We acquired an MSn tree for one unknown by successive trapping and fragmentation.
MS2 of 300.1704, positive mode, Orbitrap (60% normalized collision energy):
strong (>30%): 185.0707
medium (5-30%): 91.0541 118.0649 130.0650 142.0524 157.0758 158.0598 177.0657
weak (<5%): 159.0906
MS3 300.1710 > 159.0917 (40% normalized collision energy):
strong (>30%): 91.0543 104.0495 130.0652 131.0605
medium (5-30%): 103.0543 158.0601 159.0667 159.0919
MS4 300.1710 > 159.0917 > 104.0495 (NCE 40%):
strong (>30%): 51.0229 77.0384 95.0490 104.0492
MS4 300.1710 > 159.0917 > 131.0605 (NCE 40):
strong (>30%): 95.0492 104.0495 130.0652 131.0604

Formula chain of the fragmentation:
C17H22N3O2+ -(C7H11NO2)-> C10H11N2+ -(C3H5N)-> C7H6N+
C17H22N3O2+ -(C7H11NO2)-> C10H11N2+ -(C2H4)-> C8H7N2+
{"adduct": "[M+H]+", "formula": "C17H21N3O2", "smiles": "c1ccc(C)c(-n2cc(C(=O)NCC3CCCOC3)cn2)c1"}
